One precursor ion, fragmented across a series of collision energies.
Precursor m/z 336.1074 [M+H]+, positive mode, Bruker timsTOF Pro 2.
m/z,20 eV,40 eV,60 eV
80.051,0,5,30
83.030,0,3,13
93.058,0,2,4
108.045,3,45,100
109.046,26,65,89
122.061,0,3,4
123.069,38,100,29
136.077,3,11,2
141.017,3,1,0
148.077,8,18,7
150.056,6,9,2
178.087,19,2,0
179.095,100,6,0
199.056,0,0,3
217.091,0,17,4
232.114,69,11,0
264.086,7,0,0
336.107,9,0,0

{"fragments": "179.095 C10H13NO2+, 109.046 C7H6F+", "formula": "C17H18FNO3S", "smiles": "COc1ccccc1NC(=O)C(C)S(=O)Cc1ccccc1F"}
